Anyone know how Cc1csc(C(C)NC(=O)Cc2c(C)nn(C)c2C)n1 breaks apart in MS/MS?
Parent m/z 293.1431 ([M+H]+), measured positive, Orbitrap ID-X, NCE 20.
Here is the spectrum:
123.092 337 / 126.037 1000 / 143.064 128 / 149.071 621 / 151.087 114 / 168.113 363 / 293.143 488
